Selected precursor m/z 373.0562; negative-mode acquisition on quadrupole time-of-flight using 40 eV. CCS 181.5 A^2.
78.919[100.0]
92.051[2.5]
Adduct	[M-H]-
Neutral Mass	374.0630
Formula	C18H19BrN2O2
Fragments	78.919 Br-
Diagnostic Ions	78.919 = bromide
Smiles	CN(Cc1ncccc1C(=O)O)CC1(c2ccc(Br)cc2)CC1
